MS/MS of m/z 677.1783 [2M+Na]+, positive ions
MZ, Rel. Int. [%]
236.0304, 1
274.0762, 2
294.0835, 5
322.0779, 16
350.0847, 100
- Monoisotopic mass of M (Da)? 327.0943
- Chemical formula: C13H12F3N5O2
- Which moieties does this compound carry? amide; benzene ring; trifluoromethyl
- Candidate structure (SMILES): NC(=O)CCNC(=O)c1cn(-c2ccccc2C(F)(F)F)nn1
- Name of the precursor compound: 3-({1-[2-(trifluoromethyl)phenyl]-1H-1,2,3-triazol-4-yl}formamido)propanamide
- MS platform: Bruker timsTOF Pro 2
- Collision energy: 40 eV
- CCS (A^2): 242.4
